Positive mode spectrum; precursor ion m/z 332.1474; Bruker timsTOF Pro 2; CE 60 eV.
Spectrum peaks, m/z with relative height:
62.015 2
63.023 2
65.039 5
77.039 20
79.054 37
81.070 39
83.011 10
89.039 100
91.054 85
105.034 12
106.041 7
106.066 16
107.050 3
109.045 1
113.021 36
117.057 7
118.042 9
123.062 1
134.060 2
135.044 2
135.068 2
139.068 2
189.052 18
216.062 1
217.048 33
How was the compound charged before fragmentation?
[M+H]+
Top-ranked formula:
C16H20F3NO3
Annotation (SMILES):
N(C(=O)c1ccc(COCC(F)(F)F)cc1)C1CCC(O)CC1
